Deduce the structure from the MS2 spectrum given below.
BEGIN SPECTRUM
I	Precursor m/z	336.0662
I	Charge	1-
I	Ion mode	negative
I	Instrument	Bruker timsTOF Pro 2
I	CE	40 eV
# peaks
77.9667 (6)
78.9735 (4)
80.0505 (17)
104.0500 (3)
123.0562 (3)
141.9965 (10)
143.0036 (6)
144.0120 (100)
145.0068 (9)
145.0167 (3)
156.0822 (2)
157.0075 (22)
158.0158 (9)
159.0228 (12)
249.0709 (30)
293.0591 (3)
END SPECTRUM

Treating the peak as [M-H]- leaves a neutral of 336.0662 + 1.0073 = 337.0735 Da.
How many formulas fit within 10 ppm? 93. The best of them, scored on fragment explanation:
C12H9F2N7O3 -0.1 ppm, 96%
C14H15N3O5S +0.7 ppm, 100%
C13H13FN5O3P -1.6 ppm, 100%
C9H16ClN7O3S +3.2 ppm, 100%
C15H17ClN3O2P -3.6 ppm, 97%
Candidate C14H15N3O5S preferred (+0.7 ppm, RDBE 9); candidates such as C13H13FN5O3P achieve the same coverage only with more heteroatom kinds.
Interpretation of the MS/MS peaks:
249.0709 C12H13N2O2S-, loss of C2HNO3
159.0228 C5H7N2O2S-, loss of C9H7NO3
157.0075 C5H5N2O2S-, loss of C9H9NO3
145.0068 C4H5N2O2S-, loss of C10H9NO3
144.0120 C5H6NO2S-, loss of C9H8N2O3
141.9965 C5H4NO2S-, loss of C9H10N2O3
80.0505 C5H6N-, loss of C9H8N2O5S
Everything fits Cn1cc(S(=O)(=O)NCc2ccc(C(=O)O)cc2)cc1C(N)=O, a C14H15N3O5S molecule.
